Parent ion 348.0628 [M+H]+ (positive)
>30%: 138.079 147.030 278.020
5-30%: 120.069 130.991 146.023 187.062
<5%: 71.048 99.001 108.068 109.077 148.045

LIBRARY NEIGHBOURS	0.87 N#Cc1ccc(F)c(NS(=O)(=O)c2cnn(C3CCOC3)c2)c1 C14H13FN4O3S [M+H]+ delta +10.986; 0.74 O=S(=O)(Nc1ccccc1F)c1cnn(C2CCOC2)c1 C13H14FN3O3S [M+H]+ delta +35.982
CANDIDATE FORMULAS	C13H12F3N3O3S (+1.1 ppm), C8H15F2N5O4S2 (+6.3 ppm), C10H16F3N3O3S2 (-8.6 ppm); 107 CHNOPSFCl formulas within 10 ppm
FORMULA	C13H12F3N3O3S
GROUPS	aniline nitrogen; sulfonamide; benzene ring; pyrazole; aryl fluoride
SMILES	O=S(=O)(Nc1ccc(F)c(F)c1F)c1cnn(C2CCOC2)c1
NAME	1-(oxolan-3-yl)-N-(2,3,4-trifluorophenyl)-1H-pyrazole-4-sulfonamide
INSTRUMENT	Bruker timsTOF Pro 2
COLLISION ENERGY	40 eV
CCS	171.8
